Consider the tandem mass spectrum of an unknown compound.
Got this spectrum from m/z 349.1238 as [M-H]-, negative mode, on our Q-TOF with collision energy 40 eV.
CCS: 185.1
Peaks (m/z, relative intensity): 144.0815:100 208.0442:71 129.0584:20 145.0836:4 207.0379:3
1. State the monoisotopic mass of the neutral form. 350.1300
2. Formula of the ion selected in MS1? C17H21N2O4S-
3. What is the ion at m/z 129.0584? C9H7N-
4. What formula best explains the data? C17H22N2O4S
5. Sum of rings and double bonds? 8
6. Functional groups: carboxylic acid; sulfonamide; benzene ring; indole; piperidine
7. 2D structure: Cc1c(S(=O)(=O)N2CCCC(C)C2C(=O)O)c2ccccc2n1C
